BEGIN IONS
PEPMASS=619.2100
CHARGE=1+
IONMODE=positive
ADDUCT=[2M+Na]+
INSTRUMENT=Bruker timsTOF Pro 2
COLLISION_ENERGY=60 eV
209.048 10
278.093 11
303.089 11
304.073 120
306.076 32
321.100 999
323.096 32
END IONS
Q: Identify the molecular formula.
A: C12H18N4O3S
Q: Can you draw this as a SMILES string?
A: CSc1nn(C)c(NC(=O)CC2CCCO2)c1C(N)=O
Q: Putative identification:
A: 1-methyl-3-(methylsulfanyl)-5-[2-(oxolan-2-yl)acetamido]-1H-pyrazole-4-carboxamide
